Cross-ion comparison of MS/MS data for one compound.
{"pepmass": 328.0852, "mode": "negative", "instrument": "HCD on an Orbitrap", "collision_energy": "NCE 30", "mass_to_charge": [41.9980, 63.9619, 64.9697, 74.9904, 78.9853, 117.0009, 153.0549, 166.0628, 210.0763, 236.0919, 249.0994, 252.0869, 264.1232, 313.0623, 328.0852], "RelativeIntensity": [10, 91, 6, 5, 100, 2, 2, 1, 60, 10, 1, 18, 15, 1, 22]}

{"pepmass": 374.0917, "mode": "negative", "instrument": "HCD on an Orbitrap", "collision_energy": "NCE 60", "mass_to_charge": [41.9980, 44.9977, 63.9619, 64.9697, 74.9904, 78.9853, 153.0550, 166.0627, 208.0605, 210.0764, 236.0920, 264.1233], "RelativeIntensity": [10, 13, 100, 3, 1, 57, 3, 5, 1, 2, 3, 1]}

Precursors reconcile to 329.0925 from 328.0852 as [M-H]-, 329.0935 from 374.0917 as [M+HCOO]-.
Assigned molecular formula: C14H19NO6S. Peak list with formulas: from the [M+HCOO]- precursor, 166.0627 C9H10O3-; 78.9853 CH3O2S-; 64.9697 HO2S-; 63.9619 O2S-; 41.9980 CNO-. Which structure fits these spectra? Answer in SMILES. COc1cc(C(=O)NC2CCS(=O)(=O)C2)cc(OC)c1OC.
